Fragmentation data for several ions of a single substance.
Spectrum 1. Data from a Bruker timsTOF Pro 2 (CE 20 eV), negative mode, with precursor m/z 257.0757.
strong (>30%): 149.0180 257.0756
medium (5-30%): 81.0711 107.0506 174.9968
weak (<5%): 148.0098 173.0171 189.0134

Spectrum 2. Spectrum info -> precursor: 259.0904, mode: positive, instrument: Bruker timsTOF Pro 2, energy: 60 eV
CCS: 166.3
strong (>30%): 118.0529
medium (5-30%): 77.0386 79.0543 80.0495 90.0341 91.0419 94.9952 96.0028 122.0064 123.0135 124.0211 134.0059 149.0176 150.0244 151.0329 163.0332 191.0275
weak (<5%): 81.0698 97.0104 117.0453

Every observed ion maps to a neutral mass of 258.0830 from 257.0757 as [M-H]-; 258.0831 from 259.0904 as [M+H]+.
Question: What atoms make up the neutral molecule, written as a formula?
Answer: C14H14N2OS
Question: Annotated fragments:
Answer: from the [M-H]- precursor, 174.9968 C8H3N2OS-; 173.0171 C9H5N2S-; 149.0180 C7H5N2S-; 107.0506 C7H7O-; 81.0711 C6H9-
Question: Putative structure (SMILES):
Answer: C#CCCCCC(=O)Nc1ccc2sncc2c1
Question: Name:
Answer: N-(1,2-benzothiazol-5-yl)hept-6-ynamide
